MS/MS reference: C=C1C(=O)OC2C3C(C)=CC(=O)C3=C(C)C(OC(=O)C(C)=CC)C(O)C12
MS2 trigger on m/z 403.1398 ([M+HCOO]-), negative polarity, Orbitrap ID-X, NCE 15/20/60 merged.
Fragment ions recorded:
mz 44.9979 abund 100
mz 99.0451 abund 17
mz 141.0193 abund 3
mz 170.0733 abund 3
mz 185.0969 abund 9
mz 195.0811 abund 3
mz 198.0680 abund 6
mz 213.0915 abund 88
mz 257.0807 abund 37
mz 275.0912 abund 3
mz 313.1426 abund 3
mz 339.1212 abund 3
mz 357.1318 abund 11
